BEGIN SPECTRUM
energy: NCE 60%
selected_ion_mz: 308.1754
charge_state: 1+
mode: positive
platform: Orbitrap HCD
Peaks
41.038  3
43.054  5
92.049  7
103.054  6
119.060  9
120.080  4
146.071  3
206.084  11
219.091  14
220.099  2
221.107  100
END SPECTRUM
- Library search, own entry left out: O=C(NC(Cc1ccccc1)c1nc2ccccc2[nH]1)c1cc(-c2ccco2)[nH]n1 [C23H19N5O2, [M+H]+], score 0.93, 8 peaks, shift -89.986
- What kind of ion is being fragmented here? [M+H]+
- Formula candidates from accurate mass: C19H21N3O (-1.1 ppm), C14H21F4N3 (+3.1 ppm), C12H18FN9 (+3.9 ppm), C16H22FN3O2 (-4.8 ppm); 8 CHNOPSFCl formulas within 5 ppm
- Deduce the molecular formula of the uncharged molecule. C19H21N3O
- What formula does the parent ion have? C19H22N3O+
- Can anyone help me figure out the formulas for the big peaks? 221.107 C15H13N2+, 219.091 C15H11N2+, 146.071 C8H8N3+, 120.080 C8H10N+, 119.060 C7H7N2+, 103.054 C8H7+, 92.049 C6H6N+, 43.054 C3H7+
- Which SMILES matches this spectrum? C(=O)(NC(Cc1ccccc1)c1nc2ccccc2[nH]1)C(C)C
